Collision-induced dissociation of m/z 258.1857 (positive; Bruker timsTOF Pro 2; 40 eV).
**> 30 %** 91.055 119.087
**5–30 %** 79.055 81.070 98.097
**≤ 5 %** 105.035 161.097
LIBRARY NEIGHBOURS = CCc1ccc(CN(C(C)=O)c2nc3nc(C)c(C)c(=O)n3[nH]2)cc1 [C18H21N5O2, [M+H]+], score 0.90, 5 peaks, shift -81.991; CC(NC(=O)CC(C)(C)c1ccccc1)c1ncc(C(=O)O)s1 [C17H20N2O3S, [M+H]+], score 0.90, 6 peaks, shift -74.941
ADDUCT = [M+H-H2O]+
NEUTRAL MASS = 275.1885
CANDIDATE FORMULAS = C10H25N7S (-0.8 ppm), C17H25NO2 (+1.7 ppm), C12H26ClN5 (+4.8 ppm), C10H22FN7O (+7.3 ppm); 5 CHNOPSFCl formulas within 10 ppm
FORMULA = C17H25NO2
GROUPS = amide, alcohol, benzene ring
SMILES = CC(C)(CC(=O)NCC1CCCC1O)c1ccccc1
